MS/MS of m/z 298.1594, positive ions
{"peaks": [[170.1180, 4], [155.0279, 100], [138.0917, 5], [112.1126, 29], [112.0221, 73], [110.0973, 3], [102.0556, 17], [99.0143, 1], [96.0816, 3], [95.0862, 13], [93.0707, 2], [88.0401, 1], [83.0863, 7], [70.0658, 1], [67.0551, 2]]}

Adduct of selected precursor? [M+H]+. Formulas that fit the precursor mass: C14H20F5N (+1.8 ppm), C19H20FNO (-2.6 ppm), C14H23N3O2S (+3.5 ppm), C10H23N3O7 (-5.0 ppm), C11H27N3O2S2 (-7.9 ppm); 21 CHNOPSFCl formulas within 10 ppm. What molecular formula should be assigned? C14H23N3O2S. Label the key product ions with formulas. 155.0279 C6H7N2OS+; 112.1126 C7H14N+; 112.0221 C5H6NS+. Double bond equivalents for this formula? 5. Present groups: methoxy, urea, thiazole. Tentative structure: COC1(C)CCCN(C(=O)NCCc2nccs2)CC1. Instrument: Bruker timsTOF Pro 2. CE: 40 eV. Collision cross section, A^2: 169.7.
